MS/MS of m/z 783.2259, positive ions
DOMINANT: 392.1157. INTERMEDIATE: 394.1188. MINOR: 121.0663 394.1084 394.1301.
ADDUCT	[2M+H]+
FORMULA	C19H21NO6S
PRECURSOR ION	C38H43N2O12S2+
SMILES	COc1ccccc1CNC(=O)CCS(=O)(=O)c1ccc2c(c1)OCCO2
INSTRUMENT	Bruker timsTOF Pro 2
COLLISION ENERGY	20 eV
CCS	267.8
